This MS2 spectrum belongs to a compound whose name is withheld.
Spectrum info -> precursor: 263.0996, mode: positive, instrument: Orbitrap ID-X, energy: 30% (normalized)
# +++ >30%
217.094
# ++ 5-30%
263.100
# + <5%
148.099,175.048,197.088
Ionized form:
[M+H]+
Neutral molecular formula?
C11H13F3N2O2
Write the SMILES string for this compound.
CCC(C(=O)O)n1nc(C(F)(F)F)c2c1CCC2
